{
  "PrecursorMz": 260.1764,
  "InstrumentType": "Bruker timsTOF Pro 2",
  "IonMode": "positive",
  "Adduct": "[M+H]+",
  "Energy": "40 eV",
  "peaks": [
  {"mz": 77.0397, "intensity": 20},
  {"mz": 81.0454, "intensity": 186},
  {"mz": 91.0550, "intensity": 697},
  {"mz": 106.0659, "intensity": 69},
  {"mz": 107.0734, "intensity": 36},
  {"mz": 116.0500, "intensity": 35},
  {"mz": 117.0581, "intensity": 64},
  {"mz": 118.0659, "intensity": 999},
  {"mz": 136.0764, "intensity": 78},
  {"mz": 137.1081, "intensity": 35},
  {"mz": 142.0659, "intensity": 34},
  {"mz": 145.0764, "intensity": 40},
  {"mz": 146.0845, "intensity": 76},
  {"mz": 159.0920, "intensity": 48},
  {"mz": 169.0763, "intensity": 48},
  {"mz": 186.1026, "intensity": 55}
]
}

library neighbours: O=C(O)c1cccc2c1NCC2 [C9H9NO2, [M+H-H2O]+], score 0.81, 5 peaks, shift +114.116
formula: C15H21N3O
fragments: 186.1026 C11H12N3+; 169.0763 C11H9N2+; 136.0764 C8H10NO+; 118.0659 C8H8N+; 117.0581 C8H7N+; 106.0659 C7H8N+; 91.0550 C7H7+; 81.0454 C4H5N2+
groups: alcohol, aniline nitrogen, benzene ring, pyrazole
smiles: CC(C)Cn1cc(CNc2cccc(CO)c2)cn1
